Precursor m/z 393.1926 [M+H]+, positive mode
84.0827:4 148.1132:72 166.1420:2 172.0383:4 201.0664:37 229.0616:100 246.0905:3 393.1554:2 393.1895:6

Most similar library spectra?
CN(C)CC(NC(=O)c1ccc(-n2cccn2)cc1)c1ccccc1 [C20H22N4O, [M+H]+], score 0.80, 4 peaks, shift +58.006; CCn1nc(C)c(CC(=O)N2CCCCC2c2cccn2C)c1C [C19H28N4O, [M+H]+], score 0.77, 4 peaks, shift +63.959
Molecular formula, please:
C22H24N4O3
Formula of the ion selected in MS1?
C22H25N4O3+
Major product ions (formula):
229.0616 C12H9N2O3+, 201.0664 C11H9N2O2+, 148.1132 C10H14N+
Indicative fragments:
84.0827 = tetrahydropyridinium (piperidine type)
Write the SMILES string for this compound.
Cn1cccc1C1CCCCN1C(=O)CNC(=O)c1cnc2ccccc2c1O
MS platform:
Bruker timsTOF Pro 2
CE:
20 eV
CCS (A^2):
266.5
